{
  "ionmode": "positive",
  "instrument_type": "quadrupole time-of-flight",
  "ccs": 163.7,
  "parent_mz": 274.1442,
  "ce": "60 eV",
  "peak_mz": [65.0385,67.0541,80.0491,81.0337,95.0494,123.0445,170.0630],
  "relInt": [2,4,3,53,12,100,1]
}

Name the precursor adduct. [M+H]+
Fragment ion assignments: 123.0445 C7H7O2+, 95.0494 C6H7O+, 81.0337 C5H5O+
What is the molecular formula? C16H19NO3
Assigned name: 2,5-dimethyl-N-(2-propoxyphenyl)furan-3-carboxamide
Give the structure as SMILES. CCCOc1ccccc1NC(=O)c1cc(C)oc1C
